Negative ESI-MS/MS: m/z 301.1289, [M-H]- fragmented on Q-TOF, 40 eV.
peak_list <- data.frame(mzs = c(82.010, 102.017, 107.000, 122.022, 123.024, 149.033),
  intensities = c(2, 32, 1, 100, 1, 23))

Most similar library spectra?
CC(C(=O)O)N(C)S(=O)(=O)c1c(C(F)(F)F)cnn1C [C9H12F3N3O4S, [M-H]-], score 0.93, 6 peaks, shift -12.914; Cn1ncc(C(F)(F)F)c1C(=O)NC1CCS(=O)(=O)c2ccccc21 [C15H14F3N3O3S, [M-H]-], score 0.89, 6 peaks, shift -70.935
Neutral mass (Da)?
302.1354
What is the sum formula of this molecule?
C13H17F3N4O
Precursor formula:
C13H16F3N4O-
Detected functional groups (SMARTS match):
amide, primary amine, pyrazole, trifluoromethyl
SMILES:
Cn1ncc(C(F)(F)F)c1CNC(=O)C1CC(N)C2CC12
